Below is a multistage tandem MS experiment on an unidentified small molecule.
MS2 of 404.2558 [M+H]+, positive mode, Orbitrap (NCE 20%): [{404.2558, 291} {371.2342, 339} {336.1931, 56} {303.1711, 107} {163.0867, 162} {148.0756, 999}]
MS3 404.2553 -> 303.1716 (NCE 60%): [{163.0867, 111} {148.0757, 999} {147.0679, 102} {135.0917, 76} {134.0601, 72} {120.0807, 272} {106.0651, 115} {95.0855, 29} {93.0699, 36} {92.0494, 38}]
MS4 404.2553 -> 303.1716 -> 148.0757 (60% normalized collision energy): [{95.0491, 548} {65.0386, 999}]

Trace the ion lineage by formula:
C22H34N3O4+ -(C5H11NO)-> C17H23N2O3+ -(C8H13NO2)-> C9H10NO+
Question: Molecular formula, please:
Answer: C22H33N3O4
Question: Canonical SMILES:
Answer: O=C(CCc1ccc(CNC(C(=O)OC2CCCC2)C2CCCCC2)cn1)NO
Question: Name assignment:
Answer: HDAC-IN-3
